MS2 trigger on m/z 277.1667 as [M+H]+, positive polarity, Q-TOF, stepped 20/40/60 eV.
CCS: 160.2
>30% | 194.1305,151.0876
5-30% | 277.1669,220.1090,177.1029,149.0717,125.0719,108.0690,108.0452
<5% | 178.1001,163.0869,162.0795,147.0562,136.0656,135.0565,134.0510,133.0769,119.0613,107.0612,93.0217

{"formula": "C14H20N4O2", "groups": "methoxy; aniline nitrogen; urea; pyridine; piperazine", "smiles": "C=CCNC(=O)N1CCN(c2cc(OC)ccn2)CC1"}
